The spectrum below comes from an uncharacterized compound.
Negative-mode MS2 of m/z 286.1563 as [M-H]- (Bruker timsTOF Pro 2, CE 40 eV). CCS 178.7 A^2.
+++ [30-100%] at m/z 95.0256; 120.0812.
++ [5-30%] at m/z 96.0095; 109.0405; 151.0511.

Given [M-H]-, one obtains M = 286.1563 + 1.0073 = 287.1636 Da.
The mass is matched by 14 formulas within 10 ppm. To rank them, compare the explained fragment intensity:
C16H21N3O2 +0.7 ppm, 100%
C13H22FN3O3 -3.3 ppm, 100%
C14H26NO3P -5.1 ppm, 100%
C15H26ClNO2 -5.7 ppm, 100%
Result: C16H21N3O2 (+0.7 ppm, RDBE 8). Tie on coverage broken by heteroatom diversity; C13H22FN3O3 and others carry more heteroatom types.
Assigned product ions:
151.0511 C7H7N2O2-, loss of C9H13N
120.0812 C8H10N-, loss of C8H10N2O2
109.0405 C5H5N2O-, loss of C11H15NO
95.0256 C4H3N2O-, loss of C12H17NO
Candidate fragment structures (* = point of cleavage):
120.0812 *Nc1ccccc1CC
109.0405 *c1nc(C(C)C)no1
We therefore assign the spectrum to CCc1ccccc1NC(=O)CCc1nc(C(C)C)no1, a compound of formula C16H21N3O2.
